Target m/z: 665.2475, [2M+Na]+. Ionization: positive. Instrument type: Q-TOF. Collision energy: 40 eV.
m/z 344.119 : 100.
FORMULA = C16H17F2N3O2
